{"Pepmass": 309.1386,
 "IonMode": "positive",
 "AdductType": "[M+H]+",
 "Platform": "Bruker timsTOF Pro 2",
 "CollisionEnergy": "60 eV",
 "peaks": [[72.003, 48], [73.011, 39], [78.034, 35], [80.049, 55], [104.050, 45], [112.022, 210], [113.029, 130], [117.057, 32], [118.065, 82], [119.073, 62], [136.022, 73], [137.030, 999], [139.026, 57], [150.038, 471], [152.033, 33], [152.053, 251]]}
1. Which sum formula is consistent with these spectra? C14H20N4O2S
2. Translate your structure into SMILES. c1(C)csc(C(NC(=O)NC2CCN(C)C2=O)C2CC2)n1
